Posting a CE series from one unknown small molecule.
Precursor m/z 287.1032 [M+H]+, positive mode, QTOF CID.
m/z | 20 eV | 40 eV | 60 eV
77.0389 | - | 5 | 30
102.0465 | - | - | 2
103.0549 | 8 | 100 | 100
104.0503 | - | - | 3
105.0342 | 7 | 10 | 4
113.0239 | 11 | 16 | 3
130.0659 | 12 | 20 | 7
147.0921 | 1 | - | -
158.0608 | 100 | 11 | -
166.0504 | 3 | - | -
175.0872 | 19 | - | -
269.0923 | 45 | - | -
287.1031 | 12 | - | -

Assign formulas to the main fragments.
269.0923 C15H13N2O3+, 175.0872 C10H11N2O+, 158.0608 C10H8NO+, 130.0659 C9H8N+, 113.0239 C5H5O3+, 77.0389 C6H5+
What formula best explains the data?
C15H14N2O4
Please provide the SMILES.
O=C(O)C1CC1C(=O)NCc1coc(-c2ccccc2)n1
What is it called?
2-{[(2-phenyl-1,3-oxazol-4-yl)methyl]carbamoyl}cyclopropane-1-carboxylic acid
